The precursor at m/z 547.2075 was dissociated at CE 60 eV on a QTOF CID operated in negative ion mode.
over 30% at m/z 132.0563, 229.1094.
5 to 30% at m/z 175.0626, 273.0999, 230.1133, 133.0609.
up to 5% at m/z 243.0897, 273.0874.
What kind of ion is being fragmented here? [2M-H]-. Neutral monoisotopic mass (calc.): 274.1066. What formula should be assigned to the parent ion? C26H27N8O6-. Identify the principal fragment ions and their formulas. 273.0999 C13H13N4O3-; 243.0897 C12H11N4O2-; 229.1094 C12H13N4O-; 175.0626 C8H7N4O-; 132.0563 C7H6N3-. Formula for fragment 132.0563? C7H6N3-. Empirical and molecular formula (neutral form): C13H14N4O3. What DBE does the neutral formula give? 9. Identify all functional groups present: carboxylic acid, amide, pyridine, pyrrolidine, pyrazole. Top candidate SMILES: Cc1[nH]nc2ncc(C(=O)N3CCC(C(=O)O)C3)cc12. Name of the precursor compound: 1-{3-methyl-2H-pyrazolo[3,4-b]pyridine-5-carbonyl}pyrrolidine-3-carboxylic acid.
